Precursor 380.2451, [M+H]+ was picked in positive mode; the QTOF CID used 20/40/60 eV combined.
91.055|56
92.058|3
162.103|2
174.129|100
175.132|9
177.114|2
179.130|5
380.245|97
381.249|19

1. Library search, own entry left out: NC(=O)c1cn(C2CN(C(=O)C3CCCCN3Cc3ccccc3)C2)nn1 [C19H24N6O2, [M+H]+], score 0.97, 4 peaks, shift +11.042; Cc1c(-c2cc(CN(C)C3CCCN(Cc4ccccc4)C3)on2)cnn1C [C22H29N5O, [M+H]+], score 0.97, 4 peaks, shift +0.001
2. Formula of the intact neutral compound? C22H29N5O
3. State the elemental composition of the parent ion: C22H30N5O+
4. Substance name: 1-benzyl-N-[(4,5-dicyclopropyl-4H-1,2,4-triazol-3-yl)methyl]piperidine-2-carboxamide
5. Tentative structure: O=C(NCc1nnc(C2CC2)n1C1CC1)C1CCCCN1Cc1ccccc1
